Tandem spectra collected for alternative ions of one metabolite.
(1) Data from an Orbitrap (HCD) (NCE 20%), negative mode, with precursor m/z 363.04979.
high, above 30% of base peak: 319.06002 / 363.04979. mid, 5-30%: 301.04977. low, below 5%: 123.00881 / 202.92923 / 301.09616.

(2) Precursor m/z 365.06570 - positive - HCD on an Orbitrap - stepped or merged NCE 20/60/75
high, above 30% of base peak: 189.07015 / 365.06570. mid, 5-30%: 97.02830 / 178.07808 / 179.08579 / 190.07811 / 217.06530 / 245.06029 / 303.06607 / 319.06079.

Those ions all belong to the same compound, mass 364.0571 from 363.04979 as [M-H]-, 364.0584 from 365.06570 as [M+H]+.
Top-ranked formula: C20H12O7
Assigned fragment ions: from the [M+H]+ precursor, 319.06079 C19H11O5+, 303.06607 C19H11O4+, 97.02830 C5H5O2+
Propose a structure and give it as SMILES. O=C1OC2(c3ccccc31)c1ccc(O)c(O)c1Oc1c2ccc(O)c1O
Molecule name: Gallein
